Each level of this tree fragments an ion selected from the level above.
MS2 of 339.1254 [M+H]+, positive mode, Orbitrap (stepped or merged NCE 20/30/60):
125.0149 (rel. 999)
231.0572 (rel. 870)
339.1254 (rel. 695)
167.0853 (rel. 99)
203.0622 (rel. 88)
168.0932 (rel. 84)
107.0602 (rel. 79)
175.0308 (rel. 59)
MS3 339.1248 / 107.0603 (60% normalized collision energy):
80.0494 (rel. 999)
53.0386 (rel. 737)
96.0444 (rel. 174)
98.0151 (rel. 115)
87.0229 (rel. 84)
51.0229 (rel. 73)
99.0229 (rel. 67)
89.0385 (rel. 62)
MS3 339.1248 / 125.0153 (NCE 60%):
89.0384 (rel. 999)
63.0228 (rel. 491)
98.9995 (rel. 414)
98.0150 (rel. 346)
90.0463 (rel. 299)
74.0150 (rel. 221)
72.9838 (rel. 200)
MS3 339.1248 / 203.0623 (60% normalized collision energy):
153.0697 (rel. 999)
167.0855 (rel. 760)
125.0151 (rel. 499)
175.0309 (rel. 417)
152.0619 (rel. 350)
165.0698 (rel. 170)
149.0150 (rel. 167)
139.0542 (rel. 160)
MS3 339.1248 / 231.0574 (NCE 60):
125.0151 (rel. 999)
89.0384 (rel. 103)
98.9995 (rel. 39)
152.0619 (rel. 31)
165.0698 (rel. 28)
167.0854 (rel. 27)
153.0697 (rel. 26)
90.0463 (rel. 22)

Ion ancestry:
C20H20ClN2O+, minus C14H13ClO gives C6H7N2+
C20H20ClN2O+, minus C13H14N2O gives C7H6Cl+
C20H20ClN2O+, minus C7H8N2O gives C13H12Cl+
C20H20ClN2O+, minus C6H8N2 gives C14H12ClO+
FORMULA: C20H19ClN2O
SMILES: Clc1ccc(COc2cccc(CNCc3ccccn3)c2)cc1
NAME: N-{3-[(4-chlorobenzyl)oxy]benzyl}-N-(2-pyridinylmethyl)amine
